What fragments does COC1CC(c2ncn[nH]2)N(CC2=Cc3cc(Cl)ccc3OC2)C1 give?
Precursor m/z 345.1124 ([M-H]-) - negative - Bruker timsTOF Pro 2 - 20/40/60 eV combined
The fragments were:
|MZ|Relative intensity [%]|
|---:|---:|
|94.041|6|
|106.041|3|
|122.035|4|
|126.994|4|
|133.052|32|
|134.036|6|
|150.054|5|
|165.078|17|
|167.026|6|
|173.083|20|
|194.038|25|
|196.054|12|
|196.076|4|
|205.109|8|
|206.037|8|
|232.053|3|
|277.111|9|
|313.088|45|
|330.091|4|
|345.113|100|
